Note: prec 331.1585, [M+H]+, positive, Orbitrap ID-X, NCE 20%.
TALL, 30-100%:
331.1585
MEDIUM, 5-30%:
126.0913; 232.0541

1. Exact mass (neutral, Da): 330.1514
2. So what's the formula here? C17H22N4OS
3. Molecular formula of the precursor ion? C17H23N4OS+
4. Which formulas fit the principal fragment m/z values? 232.0541 C11H10N3OS+, 126.0913 C7H12NO+
5. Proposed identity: 4-METHYL-N-[4-METHYL-5-(4-METHYLPIPERIDINE-1-CARBONYL)-1,3-THIAZOL-2-YL]PYRIDIN-2-AMINE
6. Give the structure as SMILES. Cc1ccnc(Nc2nc(C)c(C(=O)N3CCC(C)CC3)s2)c1
